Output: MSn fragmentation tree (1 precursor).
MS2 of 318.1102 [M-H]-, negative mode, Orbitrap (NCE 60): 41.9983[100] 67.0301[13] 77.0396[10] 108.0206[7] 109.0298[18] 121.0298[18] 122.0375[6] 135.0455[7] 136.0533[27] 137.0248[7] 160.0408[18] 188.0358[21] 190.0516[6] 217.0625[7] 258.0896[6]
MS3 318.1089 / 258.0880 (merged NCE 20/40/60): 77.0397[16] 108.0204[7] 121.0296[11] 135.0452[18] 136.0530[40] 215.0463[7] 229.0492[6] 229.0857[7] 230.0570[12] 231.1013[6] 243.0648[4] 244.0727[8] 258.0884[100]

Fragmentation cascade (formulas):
C15H16N3O5-, minus C2H4O2 gives C13H12N3O3-
FORMULA: C15H17N3O5
SMILES: COc1cc(C(=O)Nc2cnn(CC(=O)O)c2)cc(OC)c1C
